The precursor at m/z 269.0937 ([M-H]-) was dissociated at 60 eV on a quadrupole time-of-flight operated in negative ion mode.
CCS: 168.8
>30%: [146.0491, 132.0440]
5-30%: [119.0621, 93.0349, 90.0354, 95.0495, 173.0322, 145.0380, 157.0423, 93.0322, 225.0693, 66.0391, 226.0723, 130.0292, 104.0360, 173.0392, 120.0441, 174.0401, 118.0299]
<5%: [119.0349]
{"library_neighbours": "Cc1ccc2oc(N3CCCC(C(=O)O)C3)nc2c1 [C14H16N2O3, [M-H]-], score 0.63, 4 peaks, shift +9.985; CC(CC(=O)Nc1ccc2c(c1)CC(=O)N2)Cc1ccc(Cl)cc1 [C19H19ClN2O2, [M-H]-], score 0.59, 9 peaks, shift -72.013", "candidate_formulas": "C7H16ClFN6O2 (+0.9 ppm), C15H14N2O3 (+2.0 ppm), C13H16F2N2S (+2.8 ppm), C9H16F2N2O5 (-6.5 ppm), C10H20F2N2S2 (-9.7 ppm); 28 CHNOPSFCl formulas within 10 ppm", "formula": "C15H14N2O3", "precursor_ion": "C15H13N2O3-", "fragments": "226.0723 C13H10N2O2-, 146.0491 C8H6N2O-, 132.0440 C8H6NO-, 130.0292 C8H4NO-, 119.0621 C7H7N2-, 95.0495 C6H7O-, 93.0349 C6H5O-, 90.0354 C6H4N-", "smiles": "Cc1cc(C(=O)Nc2ccc3c(c2)CC(=O)N3)c(C)o1"}
